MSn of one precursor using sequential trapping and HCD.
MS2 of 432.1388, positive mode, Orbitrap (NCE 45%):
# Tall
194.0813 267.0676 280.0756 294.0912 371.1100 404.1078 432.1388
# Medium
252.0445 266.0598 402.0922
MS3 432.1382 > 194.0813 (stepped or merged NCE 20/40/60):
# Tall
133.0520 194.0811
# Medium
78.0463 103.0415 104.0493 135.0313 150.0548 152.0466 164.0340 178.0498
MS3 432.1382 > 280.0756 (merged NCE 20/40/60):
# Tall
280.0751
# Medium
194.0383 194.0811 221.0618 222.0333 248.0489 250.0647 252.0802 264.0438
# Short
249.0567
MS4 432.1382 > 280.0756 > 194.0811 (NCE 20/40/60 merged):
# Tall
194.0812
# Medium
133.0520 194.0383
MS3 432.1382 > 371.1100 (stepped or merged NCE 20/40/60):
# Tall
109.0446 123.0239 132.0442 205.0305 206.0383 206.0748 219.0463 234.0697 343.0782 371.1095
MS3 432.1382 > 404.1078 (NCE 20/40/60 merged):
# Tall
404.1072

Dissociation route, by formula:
C21H23FN3O4S+ -(C2H4)-> C19H19FN3O4S+
Which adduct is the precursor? [M+H]+
Elemental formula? C21H22FN3O4S
Propose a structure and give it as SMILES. CCn1c(SCC(=O)c2ccc(F)cc2)nnc1-c1cc(OC)c(OC)c(OC)c1
